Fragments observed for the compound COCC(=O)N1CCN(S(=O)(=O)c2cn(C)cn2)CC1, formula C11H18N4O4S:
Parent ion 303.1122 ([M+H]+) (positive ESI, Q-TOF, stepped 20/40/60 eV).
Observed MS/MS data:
mz,INTENSITY,Annotation
68.050,2,C4H6N+
81.045,6,C4H5N2+
82.053,5,C4H6N2+
83.061,9,C4H7N2+
95.061,23,C5H7N2+
97.077,9,C5H9N2+
127.088,9,C6H11N2O+
145.007,3,C4H5N2O2S+
193.065,7,C6H13N2O3S+
243.091,19,C9H15N4O2S+
275.118,5,C10H19N4O3S+
303.112,100,C11H19N4O4S+
CCS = 158.3
